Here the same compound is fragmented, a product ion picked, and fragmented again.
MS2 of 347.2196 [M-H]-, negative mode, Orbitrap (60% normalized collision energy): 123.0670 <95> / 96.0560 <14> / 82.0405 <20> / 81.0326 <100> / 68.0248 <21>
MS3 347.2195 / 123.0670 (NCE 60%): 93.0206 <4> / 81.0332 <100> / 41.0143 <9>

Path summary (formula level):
C17H27N6O2-, minus C12H20N2O2 gives C5H7N4-
Write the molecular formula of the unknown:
C17H28N6O2
Candidate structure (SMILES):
O=C(NCC1(N2CCOCC2)CCCCC1)N1CCn2cnnc2C1
